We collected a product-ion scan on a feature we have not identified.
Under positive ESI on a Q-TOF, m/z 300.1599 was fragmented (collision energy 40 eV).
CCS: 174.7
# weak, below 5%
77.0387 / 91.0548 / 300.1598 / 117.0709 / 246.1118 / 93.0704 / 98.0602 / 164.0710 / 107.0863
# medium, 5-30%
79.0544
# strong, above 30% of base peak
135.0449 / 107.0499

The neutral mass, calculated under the [M+H]+ assumption, is 300.1599 - 1.0073 = 299.1526 Da.
Within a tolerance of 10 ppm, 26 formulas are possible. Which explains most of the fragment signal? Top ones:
C11H21N7OS -0.7 ppm, 100%
C18H21NO3 +1.6 ppm, 100%
C13H22ClN5O +4.5 ppm, 100%
C12H22N5O2P +5.1 ppm, 100%
C11H18FN7O2 +6.8 ppm, 100%
Rather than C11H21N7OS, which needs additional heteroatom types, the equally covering C18H21NO3 is selected (+1.6 ppm, RDBE 9).
Interpretation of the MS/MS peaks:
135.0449 C8H7O2+, loss of C10H15NO
107.0499 C7H7O+, loss of C11H15NO2
79.0544 C6H7+, loss of C12H15NO3
77.0387 C6H5+, loss of C12H17NO3; phenyl
The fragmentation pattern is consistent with C12CCC(C1)C1C(C(=O)N(C)Cc3ccc(C(=O)O)cc3)C21, formula C18H21NO3.
Stereochemistry: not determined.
